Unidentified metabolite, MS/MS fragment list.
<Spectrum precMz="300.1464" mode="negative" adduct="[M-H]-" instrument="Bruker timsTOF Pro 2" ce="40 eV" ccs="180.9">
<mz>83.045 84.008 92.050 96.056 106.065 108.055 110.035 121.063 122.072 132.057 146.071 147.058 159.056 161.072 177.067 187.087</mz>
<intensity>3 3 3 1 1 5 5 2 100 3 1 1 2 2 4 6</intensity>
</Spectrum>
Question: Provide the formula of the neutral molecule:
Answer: C15H19N5O2
Question: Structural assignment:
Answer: Cc1n[nH]c(C2CCC(CNC(=O)c3cnccc3C)O2)n1
Question: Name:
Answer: 4-methyl-N-{[(2R,5S)-5-(3-methyl-1H-1,2,4-triazol-5-yl)oxolan-2-yl]methyl}pyridine-3-carboxamide
